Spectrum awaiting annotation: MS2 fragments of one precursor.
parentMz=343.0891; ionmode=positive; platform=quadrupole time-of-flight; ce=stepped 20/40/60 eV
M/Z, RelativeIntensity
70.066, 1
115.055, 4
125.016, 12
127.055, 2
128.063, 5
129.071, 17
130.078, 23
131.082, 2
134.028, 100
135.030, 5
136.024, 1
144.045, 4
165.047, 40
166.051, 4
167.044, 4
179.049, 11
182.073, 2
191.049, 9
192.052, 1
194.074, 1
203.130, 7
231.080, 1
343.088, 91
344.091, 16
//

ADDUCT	[M+H]+
NEUTRAL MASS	342.0805
PRECURSOR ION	C15H20ClN2O3S+
FRAGMENTS	165.047 C10H10Cl+, 134.028 C4H8NO2S+, 130.078 C10H10+, 129.071 C10H9+, 128.063 C10H8+
FORMULA	C15H19ClN2O3S
RDBE	7
GROUPS	amide; sulfonamide; benzene ring; pyrrolidine; aryl chloride
SMILES	O=C(CN1CCCS1(=O)=O)N1CCCC1c1ccc(Cl)cc1
